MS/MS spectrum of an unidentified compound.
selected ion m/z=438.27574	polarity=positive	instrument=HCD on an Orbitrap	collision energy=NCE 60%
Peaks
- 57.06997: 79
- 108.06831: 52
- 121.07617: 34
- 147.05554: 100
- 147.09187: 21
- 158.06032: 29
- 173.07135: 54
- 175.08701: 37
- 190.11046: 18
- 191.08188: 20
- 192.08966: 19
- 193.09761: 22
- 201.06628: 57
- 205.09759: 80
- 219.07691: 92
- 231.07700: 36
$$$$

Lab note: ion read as [M+H]+, so M = 438.27574 - 1.0073 = 437.2685 Da.
Candidates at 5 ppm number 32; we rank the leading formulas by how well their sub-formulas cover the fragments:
C26H35N3O3 +1.4 ppm, 100%
C23H36FN3O4 -1.2 ppm, 88%
C20H36N7O2P +3.8 ppm, 83%
The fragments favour C26H35N3O3 (+1.4 ppm; RDBE 11).
Main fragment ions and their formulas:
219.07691 C11H11N2O3+, loss of C15H25N
201.06628 C11H9N2O2+, loss of C15H27NO
175.08701 C10H11N2O+, loss of C16H25NO2
173.07135 C10H9N2O+, loss of C16H27NO2
158.06032 C10H8NO+, loss of C16H28N2O2
147.05554 C8H7N2O+, loss of C18H29NO2
121.07617 C7H9N2+, loss of C19H27NO3
108.06831 C6H8N2+, loss of C20H28NO3
57.06997 C4H9+, loss of C22H27N3O3; butyl cation
The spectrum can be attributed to IDO-IN-4, C26H35N3O3, Cc1ccc(NC(=O)Nc2cc(C3CC3C(=O)O)ccc2N(CC(C)C)CC(C)C)cc1.
